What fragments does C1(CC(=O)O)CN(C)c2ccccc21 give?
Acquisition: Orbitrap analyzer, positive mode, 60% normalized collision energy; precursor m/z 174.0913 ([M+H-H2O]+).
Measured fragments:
91.0537:408[C7H7+] 97.0071:750[C8H+] 117.0566:496[C8H7N+] 130.0647:871[C9H8N+] 144.0802:999[C10H10N+]
